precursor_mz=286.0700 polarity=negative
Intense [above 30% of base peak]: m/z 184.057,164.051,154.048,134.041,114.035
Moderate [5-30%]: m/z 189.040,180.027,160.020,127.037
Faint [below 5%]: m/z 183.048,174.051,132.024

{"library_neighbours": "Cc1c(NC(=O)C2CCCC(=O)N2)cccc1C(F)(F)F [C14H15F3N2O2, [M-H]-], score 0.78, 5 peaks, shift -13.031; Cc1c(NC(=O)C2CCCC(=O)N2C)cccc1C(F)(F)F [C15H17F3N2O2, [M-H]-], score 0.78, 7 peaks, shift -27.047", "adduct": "[M-H]-", "candidate_formulas": "C13H12F3NO3 (+1.2 ppm), C9H14N5O4P (-3.7 ppm), C16H11F2NO2 (+5.2 ppm), C10H13N3O7 (+6.7 ppm), C6H15F2N7S2 (-8.9 ppm); 39 CHNOPSFCl formulas within 10 ppm", "formula": "C13H12F3NO3", "fragments": "180.027 C9H4F2NO-; 160.020 C9H3FNO-; 154.048 C8H6F2N-; 134.041 C8H5FN-; 114.035 C8H4N-", "rdbe": "7", "groups": "carboxylic acid, amide, benzene ring, trifluoromethyl", "smiles": "Cc1c(NC(=O)C2CC2C(=O)O)cccc1C(F)(F)F", "instrument": "Bruker timsTOF Pro 2", "collision_energy": "60 eV", "ccs": "163.9"}
